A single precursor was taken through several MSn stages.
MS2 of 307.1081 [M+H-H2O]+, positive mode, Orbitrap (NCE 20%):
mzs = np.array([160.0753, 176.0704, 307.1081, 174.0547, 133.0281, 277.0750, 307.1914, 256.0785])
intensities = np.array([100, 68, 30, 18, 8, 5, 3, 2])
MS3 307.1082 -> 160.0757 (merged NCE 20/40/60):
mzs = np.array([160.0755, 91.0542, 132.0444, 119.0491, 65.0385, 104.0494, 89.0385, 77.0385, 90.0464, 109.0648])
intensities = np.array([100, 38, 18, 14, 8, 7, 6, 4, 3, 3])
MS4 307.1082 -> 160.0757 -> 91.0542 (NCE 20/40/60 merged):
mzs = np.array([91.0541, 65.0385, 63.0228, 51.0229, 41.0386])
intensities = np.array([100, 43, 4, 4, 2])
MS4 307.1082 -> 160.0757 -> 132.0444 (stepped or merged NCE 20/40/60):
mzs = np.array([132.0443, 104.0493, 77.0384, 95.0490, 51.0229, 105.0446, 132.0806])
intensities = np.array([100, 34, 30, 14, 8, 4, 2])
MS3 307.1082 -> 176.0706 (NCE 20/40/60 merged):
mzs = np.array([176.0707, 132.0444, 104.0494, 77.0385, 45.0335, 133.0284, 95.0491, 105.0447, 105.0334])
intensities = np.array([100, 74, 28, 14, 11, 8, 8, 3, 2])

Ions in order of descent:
C18H15N2O3+ -(C8H5NO2)-> C10H10NO+ -(C3H3NO)-> C7H7+
C18H15N2O3+ -(C8H5NO2)-> C10H10NO+ -(C2H4)-> C8H6NO+
C18H15N2O3+ -(C8H5NO)-> C10H10NO2+
Molecular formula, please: C18H16N2O4. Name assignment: 2,2'-ethane-1,2-diylbis(3-hydroxy-2,3-dihydro-1H-isoindol-1-one). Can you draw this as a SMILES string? N1(CCN2C(=O)c3ccccc3C2O)C(=O)c2ccccc2C1O.
